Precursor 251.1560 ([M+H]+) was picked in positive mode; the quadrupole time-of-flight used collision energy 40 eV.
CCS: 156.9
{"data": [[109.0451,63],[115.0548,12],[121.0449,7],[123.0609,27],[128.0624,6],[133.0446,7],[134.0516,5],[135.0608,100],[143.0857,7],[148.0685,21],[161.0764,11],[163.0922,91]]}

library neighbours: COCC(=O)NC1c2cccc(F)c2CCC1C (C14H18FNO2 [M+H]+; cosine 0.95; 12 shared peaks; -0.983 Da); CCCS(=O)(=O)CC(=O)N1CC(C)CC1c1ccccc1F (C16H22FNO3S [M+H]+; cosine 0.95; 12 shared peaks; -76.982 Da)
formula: C14H19FN2O
fragments: 163.0922 C11H12F+; 161.0764 C11H10F+; 148.0685 C10H9F+; 135.0608 C9H8F+; 133.0446 C9H6F+; 123.0609 C8H8F+; 115.0548 C9H7+; 109.0451 C7H6F+
diagnostic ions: 109.0451 = fluorobenzyl
name: 3-amino-1-[2-(2-fluorophenyl)-4-methylpyrrolidin-1-yl]propan-1-one
smiles: CC1CC(c2ccccc2F)N(C(=O)CCN)C1
